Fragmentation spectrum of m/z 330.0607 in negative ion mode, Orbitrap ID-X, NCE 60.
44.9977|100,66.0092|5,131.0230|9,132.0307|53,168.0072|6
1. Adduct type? [M+HCOO]-
2. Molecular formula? C10H12ClN5O3
3. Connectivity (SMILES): Nc1nc(Cl)nc2c1ncn2C1CC(O)C(CO)O1
4. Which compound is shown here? Cladribine
